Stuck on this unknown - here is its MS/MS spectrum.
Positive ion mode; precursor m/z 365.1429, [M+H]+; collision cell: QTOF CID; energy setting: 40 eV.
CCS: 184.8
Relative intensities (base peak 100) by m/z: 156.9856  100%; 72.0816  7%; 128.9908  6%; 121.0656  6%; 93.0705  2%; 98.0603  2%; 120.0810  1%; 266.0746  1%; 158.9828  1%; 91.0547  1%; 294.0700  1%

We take [M+H]+, so the intact neutral weighs 365.1429 - 1.0073 = 364.1356 Da.
formula_candidates=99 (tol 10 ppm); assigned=C19H22ClFN2O2; error=+0.7 ppm; rdbe=9
Annotated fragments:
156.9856 C7H3ClFO+, loss of C12H20N2O
128.9908 C6H3ClF+, loss of C13H20N2O2
72.0816 C4H10N+, loss of C15H13ClFNO2
Substructure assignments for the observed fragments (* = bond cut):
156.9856 *C(=O)c1ccc(Cl)c(F)c1
128.9908 *c1ccc(Cl)c(F)c1
72.0816 *N1CCCC1
Assigned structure O=C(c1ccc(Cl)c(F)c1)N1CCC2(CC1)CC2C(=O)N1CCCC1; molecular formula C19H22ClFN2O2.
